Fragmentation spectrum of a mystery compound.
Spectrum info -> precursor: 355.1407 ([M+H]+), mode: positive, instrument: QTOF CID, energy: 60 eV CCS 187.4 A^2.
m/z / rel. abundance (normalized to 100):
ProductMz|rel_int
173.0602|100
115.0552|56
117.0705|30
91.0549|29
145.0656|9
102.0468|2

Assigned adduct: [M+H]+. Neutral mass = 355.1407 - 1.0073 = 354.1334 Da.
Formula: C18H18N4O4, +1.7 ppm, RDBE 12 (one of 78 candidates at 10 ppm).
Diagnostic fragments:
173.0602 C11H9O2+, loss of C7H10N4O2
145.0656 C10H9O+, loss of C8H10N4O3
117.0705 C9H9+, loss of C9H10N4O4
115.0552 C9H7+, loss of C9H12N4O4
For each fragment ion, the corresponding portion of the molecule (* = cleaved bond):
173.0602 *C(=O)c1coc2cc(C)c(C)cc12
145.0656 *c1coc2cc(C)c(C)cc12
The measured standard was 7-(5,6-dimethyl-1-benzofuran-3-carbonyl)-3-methyl-5H,6H,7H,8H-[1,2,4]triazolo[4,3-a]pyrazine-6-carboxylic acid (C18H18N4O4), SMILES Cc1cc2occ(C(=O)N3Cc4nnc(C)n4CC3C(=O)O)c2cc1C.
